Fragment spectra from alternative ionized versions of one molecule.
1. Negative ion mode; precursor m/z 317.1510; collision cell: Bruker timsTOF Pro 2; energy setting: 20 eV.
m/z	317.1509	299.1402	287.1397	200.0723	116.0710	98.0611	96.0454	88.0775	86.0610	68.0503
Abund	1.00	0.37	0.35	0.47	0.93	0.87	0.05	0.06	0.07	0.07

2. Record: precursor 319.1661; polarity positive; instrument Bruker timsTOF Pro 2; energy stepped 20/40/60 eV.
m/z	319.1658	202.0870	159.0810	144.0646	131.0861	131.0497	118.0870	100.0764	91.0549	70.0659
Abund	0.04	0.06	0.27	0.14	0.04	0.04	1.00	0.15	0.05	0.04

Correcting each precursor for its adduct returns 318.1583 from 317.1510 as [M-H]-, 318.1588 from 319.1661 as [M+H]+.
{"formula": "C17H22N2O4", "fragments": "from the [M+H]+ precursor, 202.0870 C12H12NO2+, 159.0810 C11H11O+, 144.0646 C6H10NO3+, 118.0870 C5H12NO2+, 100.0764 C5H10NO+", "smiles": "Cc1oc2ccccc2c1CCNC(=O)N1CCOCC1CO"}
